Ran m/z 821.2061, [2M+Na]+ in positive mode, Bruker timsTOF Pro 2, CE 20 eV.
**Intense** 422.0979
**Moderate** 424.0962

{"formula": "C20H21N3O2S2"}
